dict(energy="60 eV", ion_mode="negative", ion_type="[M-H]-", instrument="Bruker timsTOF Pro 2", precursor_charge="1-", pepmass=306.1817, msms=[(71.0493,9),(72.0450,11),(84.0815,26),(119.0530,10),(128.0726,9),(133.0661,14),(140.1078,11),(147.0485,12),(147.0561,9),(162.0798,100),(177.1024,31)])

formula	C16H25N3O3
smiles	Cc1nn(C)c(C)c1CC(C)C(=O)NC(C)(C(=O)O)C1CC1
